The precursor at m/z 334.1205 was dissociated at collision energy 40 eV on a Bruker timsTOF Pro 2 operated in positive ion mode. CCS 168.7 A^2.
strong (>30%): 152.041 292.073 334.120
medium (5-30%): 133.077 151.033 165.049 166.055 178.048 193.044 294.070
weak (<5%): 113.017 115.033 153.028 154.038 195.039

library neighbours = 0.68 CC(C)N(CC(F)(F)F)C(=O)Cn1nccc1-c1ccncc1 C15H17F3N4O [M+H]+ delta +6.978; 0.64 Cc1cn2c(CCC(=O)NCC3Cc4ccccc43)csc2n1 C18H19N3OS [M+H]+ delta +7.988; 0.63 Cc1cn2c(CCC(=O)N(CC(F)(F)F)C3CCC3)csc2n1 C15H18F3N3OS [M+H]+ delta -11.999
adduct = [M+H]+
neutral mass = 333.1123
candidate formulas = C9H24N3O6PS (+2.6 ppm), C14H18F3N3OS (+2.9 ppm), C14H13F2N7O (-5.2 ppm), C12H22ClF2NO5 (-6.7 ppm), C10H21ClFN3O6 (+8.8 ppm); 70 CHNOPSFCl formulas within 10 ppm
formula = C14H18F3N3OS
fragments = 292.073 C11H13F3N3OS+; 193.044 C9H9N2OS+; 151.033 C7H7N2S+
smiles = Cc1cn2c(CCC(=O)N(CC(F)(F)F)C(C)C)csc2n1
